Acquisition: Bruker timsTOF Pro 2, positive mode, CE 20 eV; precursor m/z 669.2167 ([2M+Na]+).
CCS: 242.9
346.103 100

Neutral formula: C17H16F3NO2. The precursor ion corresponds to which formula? C34H32F6N2NaO4+.
